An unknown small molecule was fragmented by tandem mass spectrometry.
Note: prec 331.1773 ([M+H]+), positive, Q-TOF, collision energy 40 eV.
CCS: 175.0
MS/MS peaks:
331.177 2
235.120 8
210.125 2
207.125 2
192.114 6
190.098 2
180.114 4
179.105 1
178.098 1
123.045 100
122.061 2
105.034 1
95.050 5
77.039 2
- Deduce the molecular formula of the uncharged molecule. C17H22N4O3
- Groups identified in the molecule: amide, phenol, aniline nitrogen, pyrrolidine, furan, pyrimidine
- Proposed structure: c1(N(C)C)nc(O)cc(C2CCN(C(=O)c3occc3CC)C2)n1
